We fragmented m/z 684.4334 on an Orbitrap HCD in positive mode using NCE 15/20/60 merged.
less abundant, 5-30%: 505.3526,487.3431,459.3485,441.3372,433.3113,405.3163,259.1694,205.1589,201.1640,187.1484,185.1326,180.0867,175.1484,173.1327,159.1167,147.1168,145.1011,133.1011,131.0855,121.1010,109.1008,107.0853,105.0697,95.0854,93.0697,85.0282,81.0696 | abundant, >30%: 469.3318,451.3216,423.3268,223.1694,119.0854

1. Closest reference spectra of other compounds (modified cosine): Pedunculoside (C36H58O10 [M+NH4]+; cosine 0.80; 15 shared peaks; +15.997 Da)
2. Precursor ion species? [M+NH4]+
3. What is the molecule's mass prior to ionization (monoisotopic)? 666.3979
4. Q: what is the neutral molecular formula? C36H58O11
5. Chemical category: Triterpenoids
6. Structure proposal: CC1(C)CCC2(C(=O)OC3OC(CO)C(O)C(O)C3O)CCC3(C)C(=CCC4C5(C)CC(O)C(O)C(C)(C)C5C(O)CC43C)C2C1O
